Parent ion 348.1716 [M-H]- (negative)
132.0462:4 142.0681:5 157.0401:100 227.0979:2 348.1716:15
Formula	C21H23N3O2
Fragments	157.0401 C9H5N2O-, 142.0681 C10H8N-, 132.0462 C8H6NO-
Groups	amide, tertiary amine, nitrile, benzene ring, morpholine
Smiles	N#CCc1ccc(NC(=O)CC2CN(Cc3ccccc3)CCO2)cc1
Name	2-(4-benzylmorpholin-2-yl)-N-[4-(cyanomethyl)phenyl]acetamide
Instrument	Bruker timsTOF Pro 2
Collision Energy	40 eV
Ccs	194.8
